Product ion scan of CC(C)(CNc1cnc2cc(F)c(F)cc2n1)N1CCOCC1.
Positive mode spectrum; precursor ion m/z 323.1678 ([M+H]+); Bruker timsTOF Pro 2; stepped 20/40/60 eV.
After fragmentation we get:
m/z|RA (%)|assignment
323.169|36|C16H21F2N4O+
236.100|100|C12H12F2N3+
195.074|6|
194.053|5|C9H6F2N3+
182.053|10|C8H6F2N3+
165.027|11|C8H3F2N2+
142.124|7|C8H16NO+
88.076|20|C4H10NO+
CCS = 170.2
